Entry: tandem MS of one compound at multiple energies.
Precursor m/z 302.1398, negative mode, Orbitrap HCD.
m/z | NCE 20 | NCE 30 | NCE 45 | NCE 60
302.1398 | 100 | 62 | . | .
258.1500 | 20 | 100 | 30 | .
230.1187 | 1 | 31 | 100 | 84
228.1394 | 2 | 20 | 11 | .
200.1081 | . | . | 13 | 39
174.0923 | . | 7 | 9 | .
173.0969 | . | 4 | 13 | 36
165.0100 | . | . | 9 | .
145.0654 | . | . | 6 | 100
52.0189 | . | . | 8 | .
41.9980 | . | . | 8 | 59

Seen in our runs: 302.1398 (C17H20NO4-) tops the low-energy scan, 145.0654 (C10H9O-) tops the high-energy scan.
adduct: [M-H]-
fragments: 258.1500 C16H20NO2-; 230.1187 C14H16NO2-; 228.1394 C15H18NO-; 200.1081 C13H14NO-; 145.0654 C10H9O-; 41.9980 CNO-
formula: C17H21NO4
smiles: O=C(NC1(C(=O)O)CCOCC1)c1ccc(C2CCC2)cc1
